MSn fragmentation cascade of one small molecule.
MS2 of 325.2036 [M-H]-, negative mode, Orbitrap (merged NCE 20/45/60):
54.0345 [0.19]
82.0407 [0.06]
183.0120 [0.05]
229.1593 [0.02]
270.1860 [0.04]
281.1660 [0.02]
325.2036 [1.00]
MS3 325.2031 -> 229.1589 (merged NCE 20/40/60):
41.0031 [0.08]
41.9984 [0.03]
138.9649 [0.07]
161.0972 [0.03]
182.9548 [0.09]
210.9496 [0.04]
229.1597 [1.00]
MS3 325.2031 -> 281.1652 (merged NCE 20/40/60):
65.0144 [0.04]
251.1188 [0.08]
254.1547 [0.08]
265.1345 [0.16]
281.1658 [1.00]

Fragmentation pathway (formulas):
C19H25N4O- -(C3H4N4)-> C16H21O-
C19H25N4O- -(CH4N2)-> C18H21N2O-
1. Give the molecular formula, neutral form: C19H26N4O
2. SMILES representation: Cn1nncc1CNC(=O)c1ccc2c(c1)C(C)(C)CCC2(C)C
